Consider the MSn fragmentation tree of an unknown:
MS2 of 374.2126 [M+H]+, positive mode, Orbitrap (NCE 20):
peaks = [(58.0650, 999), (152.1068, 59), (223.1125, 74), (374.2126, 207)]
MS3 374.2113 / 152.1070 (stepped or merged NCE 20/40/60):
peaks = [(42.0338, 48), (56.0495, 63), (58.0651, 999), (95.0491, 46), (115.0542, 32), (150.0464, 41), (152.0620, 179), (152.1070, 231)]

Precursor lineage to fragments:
C25H28NO2+, minus C16H14O gives C9H14NO+
FORMULA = C25H27NO2
CLASS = Phenylpropanoids and polyketides > Stilbenes
NP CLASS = Shikimates and Phenylpropanoids; Flavonoids
SMILES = CCC(=C(c1ccc(O)cc1)c1ccc(OCCNC)cc1)c1ccccc1
NAME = Endoxifen
REPORTED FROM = Homo sapiens
